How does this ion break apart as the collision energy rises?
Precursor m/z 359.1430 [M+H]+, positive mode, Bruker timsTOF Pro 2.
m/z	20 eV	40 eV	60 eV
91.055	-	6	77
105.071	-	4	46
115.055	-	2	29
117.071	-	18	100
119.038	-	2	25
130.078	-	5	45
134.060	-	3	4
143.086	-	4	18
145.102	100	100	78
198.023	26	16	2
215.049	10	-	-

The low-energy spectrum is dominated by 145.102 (C11H13+), the high-energy spectrum by 117.071 (C9H9+).
- Give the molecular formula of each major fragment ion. 198.023 C8H8NO3S+; 145.102 C11H13+; 143.086 C11H11+; 130.078 C10H10+; 119.038 C7H5NO+; 117.071 C9H9+; 115.055 C9H7+; 105.071 C8H9+
- Formula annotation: C19H22N2O3S
- Structure, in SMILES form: CC1(C)CC(NC(=O)c2ccccc2NS(C)(=O)=O)c2ccccc21
